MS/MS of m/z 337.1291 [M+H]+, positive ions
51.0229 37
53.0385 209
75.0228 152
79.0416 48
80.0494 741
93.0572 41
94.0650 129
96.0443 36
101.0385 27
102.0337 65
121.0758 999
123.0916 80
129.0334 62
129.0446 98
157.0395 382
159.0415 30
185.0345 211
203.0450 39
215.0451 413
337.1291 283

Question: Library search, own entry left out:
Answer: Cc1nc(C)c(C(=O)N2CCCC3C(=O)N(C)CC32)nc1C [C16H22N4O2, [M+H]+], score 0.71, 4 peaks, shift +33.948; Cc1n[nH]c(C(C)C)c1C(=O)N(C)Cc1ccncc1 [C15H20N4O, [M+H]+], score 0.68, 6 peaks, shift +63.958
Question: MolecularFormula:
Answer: C18H16N4O3
Question: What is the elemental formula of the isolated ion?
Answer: C18H17N4O3+
Question: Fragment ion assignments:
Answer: 215.0451 C11H7N2O3+; 185.0345 C10H5N2O2+; 157.0395 C9H5N2O+; 121.0758 C7H9N2+; 80.0494 C5H6N+
Question: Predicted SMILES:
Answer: CN(Cc1ccncc1)C(=O)c1cn[nH]c1-c1ccc2c(c1)OCO2
Question: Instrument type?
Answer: Orbitrap ID-X, MSn scans merged into one pseudo-MS2
Question: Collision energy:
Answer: NCE 20/40/45/60 merged
